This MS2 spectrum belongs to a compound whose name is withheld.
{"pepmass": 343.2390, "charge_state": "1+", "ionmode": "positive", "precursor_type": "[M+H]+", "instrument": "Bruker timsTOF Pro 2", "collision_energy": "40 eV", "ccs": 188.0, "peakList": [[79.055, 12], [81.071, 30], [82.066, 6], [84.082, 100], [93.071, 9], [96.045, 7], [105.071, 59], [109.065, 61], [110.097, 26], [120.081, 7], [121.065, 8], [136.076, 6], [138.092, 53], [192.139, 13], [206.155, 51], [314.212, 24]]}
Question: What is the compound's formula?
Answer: C21H30N2O2
Question: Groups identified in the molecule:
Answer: amide, secondary amine, benzene ring, piperidine
Question: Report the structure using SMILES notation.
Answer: O=C(C1CC12CCNCC2)N1CCC(OCCc2ccccc2)CC1
